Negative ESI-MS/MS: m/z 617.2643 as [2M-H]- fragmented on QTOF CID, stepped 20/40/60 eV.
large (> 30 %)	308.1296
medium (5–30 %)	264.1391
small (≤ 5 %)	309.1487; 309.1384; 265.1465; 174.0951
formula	C19H19NO3
precursor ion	C38H37N2O6-
groups	carboxylic acid; amide; benzene ring
smiles	O=C(CC1(c2ccccc2)CC1)NCc1cccc(C(=O)O)c1
